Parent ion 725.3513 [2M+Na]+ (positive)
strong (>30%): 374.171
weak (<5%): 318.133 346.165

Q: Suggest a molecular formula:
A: C18H21N7O
Q: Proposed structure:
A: C1CC1c1cn(CC2CCCN2C(=O)c2cnc3c(c2)ncn3C)nn1
Q: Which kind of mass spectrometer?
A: Bruker timsTOF Pro 2
Q: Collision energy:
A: 40 eV
Q: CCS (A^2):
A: 262.9
